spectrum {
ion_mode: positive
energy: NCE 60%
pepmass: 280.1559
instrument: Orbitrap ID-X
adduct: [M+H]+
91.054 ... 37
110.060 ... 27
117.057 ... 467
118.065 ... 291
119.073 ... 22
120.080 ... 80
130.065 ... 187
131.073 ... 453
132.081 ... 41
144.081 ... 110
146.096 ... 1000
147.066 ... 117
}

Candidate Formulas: C16H17N5 (+0.8 ppm), C8H18F5N5 (+1.4 ppm), C13H26FNS2 (-1.6 ppm); 6 CHNOPSFCl formulas within 5 ppm
Formula: C16H17N5
Smiles: c1cccnc1C1CCN(c2ncnc3[nH]ccc23)CC1
